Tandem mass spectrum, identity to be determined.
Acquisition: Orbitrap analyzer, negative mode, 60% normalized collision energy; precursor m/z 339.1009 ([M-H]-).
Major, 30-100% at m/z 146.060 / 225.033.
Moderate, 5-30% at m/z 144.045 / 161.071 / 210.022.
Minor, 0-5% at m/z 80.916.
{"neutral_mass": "340.1093", "fragments": "225.033 C9H9N2O3S-; 210.022 C9H8NO3S-; 146.060 C9H8NO-; 144.045 C9H6NO-", "formula": "C15H20N2O5S", "rdbe": "7", "smiles": "CCCCC(NS(=O)(=O)c1ccc2c(c1)CCC(=O)N2)C(=O)O", "name": "N-[(2-oxo-1,2,3,4-tetrahydroquinolin-6-yl)sulfonyl]norleucine"}
